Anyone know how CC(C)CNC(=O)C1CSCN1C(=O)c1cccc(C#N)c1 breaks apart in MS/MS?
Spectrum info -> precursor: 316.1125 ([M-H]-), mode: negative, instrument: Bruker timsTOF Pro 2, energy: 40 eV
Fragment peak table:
{102.0353, 39} = C7H4N-, {156.0333, 30} = C9H4N2O-, {158.0647, 100} = C7H12NOS-, {162.0024, 3} = C8H4NOS-, {167.0828, 8} = C8H11N2O2-, {171.0549, 6} = C10H7N2O-, {189.0124, 3} = C9H5N2OS-, {201.1038, 5} = C12H13N2O-.
CCS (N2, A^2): 175.3
